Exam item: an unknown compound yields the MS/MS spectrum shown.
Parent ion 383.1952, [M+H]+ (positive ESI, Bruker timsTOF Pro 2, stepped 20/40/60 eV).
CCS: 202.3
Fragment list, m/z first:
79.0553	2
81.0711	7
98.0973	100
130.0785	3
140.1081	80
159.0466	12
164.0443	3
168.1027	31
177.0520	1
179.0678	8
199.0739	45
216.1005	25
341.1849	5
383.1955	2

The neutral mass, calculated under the [M+H]+ assumption, is 383.1952 - 1.0073 = 382.1879 Da.
Taking C20H25F3N2O2 from the 72 candidates at 10 ppm (+2.9 ppm error, RDBE 8).
Assign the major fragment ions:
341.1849 C18H24F3N2O+, loss of ketene (C2H2O)
216.1005 C11H13F3N+, loss of C9H13NO2
199.0739 C11H10F3+, loss of C9H16N2O2
168.1027 C9H14NO2+, loss of C11H12F3N
140.1081 C8H14NO+, loss of C12H12F3NO
98.0973 C6H12N+, loss of C14H14F3NO2
81.0711 C6H9+, loss of C14H17F3N2O2
Putative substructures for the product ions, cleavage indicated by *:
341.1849 *NC(CC1CCC1)C(=O)NC1CC(c2ccc(C(F)(F)F)cc2)C1
216.1005 *NC1CC(c2ccc(C(F)(F)F)cc2)C1
199.0739 *C1CC(c2ccc(C(F)(F)F)cc2)C1
168.1027 *C(=O)C(CC1CCC1)NC(C)=O
Best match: CC(=O)NC(CC1CCC1)C(=O)NC1CC(c2ccc(C(F)(F)F)cc2)C1 [C20H25F3N2O2]
Alternative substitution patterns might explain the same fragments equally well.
